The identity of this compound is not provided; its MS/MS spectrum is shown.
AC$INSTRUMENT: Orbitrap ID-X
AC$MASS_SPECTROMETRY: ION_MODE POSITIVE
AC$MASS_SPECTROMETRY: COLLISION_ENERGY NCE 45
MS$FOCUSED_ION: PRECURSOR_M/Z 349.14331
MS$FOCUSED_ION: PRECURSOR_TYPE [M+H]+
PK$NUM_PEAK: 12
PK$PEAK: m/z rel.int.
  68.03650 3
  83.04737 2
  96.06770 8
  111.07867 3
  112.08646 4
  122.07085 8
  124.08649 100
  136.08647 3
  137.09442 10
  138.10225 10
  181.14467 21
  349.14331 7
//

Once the [M+H]+ adduct is accounted for, M = 349.14331 - 1.0073 = 348.1360 Da.
Of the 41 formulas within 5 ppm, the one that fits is C17H21ClN4O2 (+2.1 ppm, RDBE 9).
Explained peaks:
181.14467 C9H17N4+, loss of C8H5ClO2
138.10225 C7H12N3+, loss of C10H10ClNO2
137.09442 C7H11N3+, loss of C10H11ClNO2
124.08649 C6H10N3+, loss of C11H12ClNO2
122.07085 C6H8N3+, loss of C11H14ClNO2
Which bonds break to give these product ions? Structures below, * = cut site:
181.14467 *N1CCN(c2nccn2CC)CC1
Record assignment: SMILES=CCn1ccnc1N1CCN(C(=O)COc2ccc(Cl)cc2)CC1; formula=C17H21ClN4O2
